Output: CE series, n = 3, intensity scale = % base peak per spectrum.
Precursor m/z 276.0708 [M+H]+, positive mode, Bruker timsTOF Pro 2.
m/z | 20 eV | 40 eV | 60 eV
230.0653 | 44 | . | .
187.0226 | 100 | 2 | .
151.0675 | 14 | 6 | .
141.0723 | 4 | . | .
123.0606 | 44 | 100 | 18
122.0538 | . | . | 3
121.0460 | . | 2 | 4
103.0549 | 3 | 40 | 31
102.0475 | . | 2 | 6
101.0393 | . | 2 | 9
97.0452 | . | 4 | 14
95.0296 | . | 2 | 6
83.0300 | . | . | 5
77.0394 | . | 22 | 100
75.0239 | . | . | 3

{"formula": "C11H14FNO4S", "smiles": "Cc1cc(S(=O)(=O)N(C)CC(=O)O)cc(C)c1F", "name": "2-(N-methyl-4-fluoro-3,5-dimethylbenzenesulfonamido)acetic acid"}
